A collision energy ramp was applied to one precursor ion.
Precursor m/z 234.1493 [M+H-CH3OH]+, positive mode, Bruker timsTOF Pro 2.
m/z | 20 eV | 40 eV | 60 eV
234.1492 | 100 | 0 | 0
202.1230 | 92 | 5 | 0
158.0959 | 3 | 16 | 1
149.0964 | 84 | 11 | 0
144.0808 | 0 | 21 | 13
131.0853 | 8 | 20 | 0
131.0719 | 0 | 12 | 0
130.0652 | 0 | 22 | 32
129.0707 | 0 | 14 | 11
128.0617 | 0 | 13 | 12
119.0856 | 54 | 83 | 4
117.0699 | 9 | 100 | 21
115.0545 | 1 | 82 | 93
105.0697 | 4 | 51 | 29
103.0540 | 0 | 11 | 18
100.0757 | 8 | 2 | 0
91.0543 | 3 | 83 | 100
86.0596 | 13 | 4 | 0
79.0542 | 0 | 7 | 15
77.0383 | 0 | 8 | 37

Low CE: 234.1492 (C14H20NO2+) most intense. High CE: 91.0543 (C7H7+) most intense.
formula	C15H23NO3
name	4-(2,2-dimethoxyethyl)-2-(2-methylphenyl)morpholine
smiles	COC(CN1CCOC(c2ccccc2C)C1)OC
